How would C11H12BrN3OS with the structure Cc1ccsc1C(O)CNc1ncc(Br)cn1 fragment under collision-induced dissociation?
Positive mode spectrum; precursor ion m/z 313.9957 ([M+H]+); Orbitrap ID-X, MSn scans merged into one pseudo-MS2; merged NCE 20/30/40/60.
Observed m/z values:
INTENSE (>30%): m/z 295.985 [C11H11BrN3S+] 185.966 [C5H5BrN3+] 123.026 [C7H7S+]
MODERATE (5-30%): m/z 111.026 [C6H7S+] 107.048 [C5H5N3+] 97.010 [C5H5S+] 79.054 44.979
